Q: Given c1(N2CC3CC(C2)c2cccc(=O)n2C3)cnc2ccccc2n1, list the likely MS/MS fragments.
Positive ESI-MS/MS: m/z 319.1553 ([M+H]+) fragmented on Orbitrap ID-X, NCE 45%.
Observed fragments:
+++ (above 30% of base peak): m/z 172.0869 160.0755
++ (5-30%): m/z 319.1555 131.0603
+ (below 5%): m/z 144.0439
